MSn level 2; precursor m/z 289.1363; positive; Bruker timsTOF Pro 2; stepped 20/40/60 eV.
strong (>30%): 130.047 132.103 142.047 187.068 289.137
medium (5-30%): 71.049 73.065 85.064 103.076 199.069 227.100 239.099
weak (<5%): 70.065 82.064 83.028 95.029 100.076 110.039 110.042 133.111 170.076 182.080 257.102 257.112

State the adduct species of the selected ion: [M+H]+
Determine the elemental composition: C13H18F2N2O3
Identify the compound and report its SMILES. COCC(C)(CO)NCC(=O)Nc1ccc(F)cc1F
